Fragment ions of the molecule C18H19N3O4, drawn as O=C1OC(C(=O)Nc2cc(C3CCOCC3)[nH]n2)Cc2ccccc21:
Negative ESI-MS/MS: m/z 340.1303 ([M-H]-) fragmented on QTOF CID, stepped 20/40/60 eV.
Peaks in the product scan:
136.088 10 C7H10N3-
147.044 5 C9H7O2-
162.068 17 C8H8N3O-
166.099 9 C8H12N3O-
174.068 5 C9H8N3O-
192.078 30 C9H10N3O2-
296.141 100 C17H18N3O2-
340.130 18 C18H18N3O4-
Ion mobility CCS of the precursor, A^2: 186.9
